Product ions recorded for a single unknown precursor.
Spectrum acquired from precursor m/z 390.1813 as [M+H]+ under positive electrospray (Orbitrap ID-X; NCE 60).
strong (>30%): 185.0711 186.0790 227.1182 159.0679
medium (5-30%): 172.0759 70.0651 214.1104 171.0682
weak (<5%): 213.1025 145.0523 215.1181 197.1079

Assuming [M+H]+, subtracting the adduct gives 390.1813 - 1.0073 = 389.1740 Da for the neutral.
Only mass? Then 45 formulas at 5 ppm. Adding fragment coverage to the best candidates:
C23H23N3O3 +0.2 ppm, 100%
C16H23N9OS -1.6 ppm, 100%
C18H24ClN7O +2.4 ppm, 100%
Tied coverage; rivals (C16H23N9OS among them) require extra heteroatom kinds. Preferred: C23H23N3O3, +0.2 ppm, RDBE 14.
Explaining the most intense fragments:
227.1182 C14H15N2O+, loss of C9H9NO2
214.1104 C13H14N2O+, loss of C10H10NO2
213.1025 C13H13N2O+, loss of C10H11NO2
186.0790 C11H10N2O+, loss of C12H14NO2
185.0711 C11H9N2O+, loss of C12H15NO2
171.0682 C11H9NO+, loss of C12H15N2O2
159.0679 C10H9NO+, loss of C13H15N2O2
145.0523 C9H7NO+, loss of C14H17N2O2
70.0651 C4H8N+, loss of C19H16N2O3; pyrrolinium (proline/pyrrolidine immonium)
Fragment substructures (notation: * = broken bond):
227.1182 *COc1cccc2ccc(N3CCCC3)nc12
214.1104 *Oc1cccc2ccc(N3CCCC3)nc12
213.1025 *Oc1cccc2ccc(N3CCCC3)nc12
159.0679 *COc1cccc2ccc(*)nc12
Verdict: CC(=O)c1ccc(NC(=O)COc2cccc3ccc(N4CCCC4)nc23)cc1 (formula C23H23N3O3).
